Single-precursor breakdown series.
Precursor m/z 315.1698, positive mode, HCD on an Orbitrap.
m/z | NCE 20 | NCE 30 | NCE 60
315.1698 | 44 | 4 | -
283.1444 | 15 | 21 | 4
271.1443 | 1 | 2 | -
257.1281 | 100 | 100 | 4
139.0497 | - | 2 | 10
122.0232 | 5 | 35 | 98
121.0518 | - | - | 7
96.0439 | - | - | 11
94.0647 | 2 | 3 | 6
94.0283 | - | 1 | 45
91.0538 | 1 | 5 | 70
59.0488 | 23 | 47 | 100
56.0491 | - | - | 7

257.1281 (C15H17N2O2+) dominates at low energy and 59.0488 (C3H7O+) at high energy.
{"adduct": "[M+H]+", "fragments": "283.1444 C17H19N2O2+, 257.1281 C15H17N2O2+, 139.0497 C6H7N2O2+, 122.0232 C6H4NO2+, 96.0439 C5H6NO+, 94.0283 C5H4NO+, 91.0538 C7H7+, 59.0488 C3H7O+", "formula": "C18H22N2O3", "smiles": "COCCOc1cc(C(=O)NCCCc2ccccc2)ccn1", "name": "2-(2-methoxyethoxy)-N-(3-phenylpropyl)isonicotinamide"}
